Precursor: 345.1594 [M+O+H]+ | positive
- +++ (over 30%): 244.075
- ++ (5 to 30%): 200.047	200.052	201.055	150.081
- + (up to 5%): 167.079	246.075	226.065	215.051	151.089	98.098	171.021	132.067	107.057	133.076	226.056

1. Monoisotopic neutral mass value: 328.1569
2. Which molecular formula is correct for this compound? C14H24N4O3S
3. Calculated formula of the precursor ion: C14H25N4O4S+
4. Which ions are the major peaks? 244.075 C9H14N3O3S+, 226.065 C9H12N3O2S+, 200.047 C7H10N3O2S+
5. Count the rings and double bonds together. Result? 5
6. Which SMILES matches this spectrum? OC(CNc1ccc(S(=O)(=O)NC)cn1)CN1CCCCC1
7. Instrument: Bruker timsTOF Pro 2
8. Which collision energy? 40 eV
9. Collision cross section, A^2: 185.2
